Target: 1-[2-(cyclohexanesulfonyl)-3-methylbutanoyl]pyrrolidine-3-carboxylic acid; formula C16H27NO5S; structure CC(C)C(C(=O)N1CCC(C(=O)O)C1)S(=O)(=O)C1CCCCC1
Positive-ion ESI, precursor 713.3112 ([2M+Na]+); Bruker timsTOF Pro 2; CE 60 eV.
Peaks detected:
138.0525:14[C5H9NNaO2+] 200.1268:33 220.0939:14[C10H15NNaO3+] 222.1100:66[C10H17NNaO3+] 368.1511:100[C16H27NNaO5S+]
CCS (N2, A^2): 257.4
